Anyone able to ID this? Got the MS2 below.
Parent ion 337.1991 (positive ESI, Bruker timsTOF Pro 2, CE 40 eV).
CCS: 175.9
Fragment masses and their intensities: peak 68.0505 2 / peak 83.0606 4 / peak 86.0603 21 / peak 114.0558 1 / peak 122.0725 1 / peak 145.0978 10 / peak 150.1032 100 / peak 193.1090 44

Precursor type [M+H]+; M(neutral) = 337.1991 - 1.0073 = 336.1918 Da.
Candidates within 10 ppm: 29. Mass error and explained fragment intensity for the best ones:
C12H25FN6O4 -0.9 ppm, 100%
C15H24N6O3 +2.5 ppm, 100%
C13H21FN10 -4.9 ppm, 94%
Candidate C15H24N6O3 preferred (+2.5 ppm, RDBE 7); candidates such as C12H25FN6O4 achieve the same coverage only with more heteroatom kinds.
Working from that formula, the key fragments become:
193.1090 C9H13N4O+, loss of C6H12N2O2
150.1032 C8H12N3+, loss of C7H13N3O3
145.0978 C6H13N2O2+, loss of C9H12N4O
86.0603 C4H8NO+, loss of C11H17N5O2
83.0606 C4H7N2+, loss of C11H18N4O3
Fragments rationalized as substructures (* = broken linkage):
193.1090 *C(=O)NC1CCCn2nc(CC)nc21
150.1032 *C1CCCn2nc(CC)nc21
145.0978 *N1CCOC(C(=O)NC)C1
Our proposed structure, C1C(C(=O)NC)OCCN1C(=O)NC1CCCn2nc(CC)nc21, matches the formula C15H24N6O3.
